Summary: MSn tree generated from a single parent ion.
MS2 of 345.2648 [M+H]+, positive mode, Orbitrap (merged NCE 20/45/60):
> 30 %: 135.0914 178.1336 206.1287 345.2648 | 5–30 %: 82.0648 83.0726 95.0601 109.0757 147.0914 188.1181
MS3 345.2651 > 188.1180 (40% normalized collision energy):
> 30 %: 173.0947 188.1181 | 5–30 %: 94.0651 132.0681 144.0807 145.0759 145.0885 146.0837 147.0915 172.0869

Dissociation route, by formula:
C20H33N4O+ -(C9H19NO)-> C11H14N3+
{"formula": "C20H32N4O", "smiles": "CN1CCC(C(=O)NCC2CCC3(CC2)CC3)C(c2ccnn2C)C1"}
